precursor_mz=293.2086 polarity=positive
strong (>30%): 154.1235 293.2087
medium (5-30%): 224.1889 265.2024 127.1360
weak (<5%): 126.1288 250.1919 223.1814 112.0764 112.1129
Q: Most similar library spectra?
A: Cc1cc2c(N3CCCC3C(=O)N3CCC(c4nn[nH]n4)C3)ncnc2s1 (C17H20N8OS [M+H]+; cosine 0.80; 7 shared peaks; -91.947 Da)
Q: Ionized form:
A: [M+H]+
Q: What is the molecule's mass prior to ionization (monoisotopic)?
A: 292.2012
Q: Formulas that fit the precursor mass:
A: C14H24N6O (+0.6 ppm), C16H33ClS (+7.4 ppm), C18H28O3 (-8.6 ppm), C14H29FN2OS (+9.8 ppm); 12 CHNOPSFCl formulas within 10 ppm
Q: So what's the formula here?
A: C14H24N6O
Q: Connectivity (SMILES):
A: CC(C)N1CCC(C(=O)N2CCCC2c2nnn[nH]2)CC1
Q: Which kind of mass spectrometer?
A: Bruker timsTOF Pro 2
Q: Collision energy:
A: 20 eV
Q: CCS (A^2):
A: 165.5
